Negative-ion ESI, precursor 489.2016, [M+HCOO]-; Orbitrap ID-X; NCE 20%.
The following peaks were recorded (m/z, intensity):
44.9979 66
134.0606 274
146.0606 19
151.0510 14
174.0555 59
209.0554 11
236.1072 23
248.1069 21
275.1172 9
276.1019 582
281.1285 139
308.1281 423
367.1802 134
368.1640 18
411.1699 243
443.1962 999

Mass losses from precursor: CH2O2 (formic acid from the adduct) to 443.1962
Elemental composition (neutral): C27H28N2O4
Structure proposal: COC(=O)C(Cc1ccccc1)NC(=O)C(Cc1ccccc1)NC(=O)c1ccc(C)cc1
